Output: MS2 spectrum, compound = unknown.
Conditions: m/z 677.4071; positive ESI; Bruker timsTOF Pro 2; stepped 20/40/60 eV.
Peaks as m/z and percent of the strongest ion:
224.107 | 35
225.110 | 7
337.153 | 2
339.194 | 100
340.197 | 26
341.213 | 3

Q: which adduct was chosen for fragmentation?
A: [2M+H]+
Q: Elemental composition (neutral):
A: C21H26N2O2
Q: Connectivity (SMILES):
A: O=C(c1cccc(NCCc2ccccc2)c1)N1CCCC(CO)C1
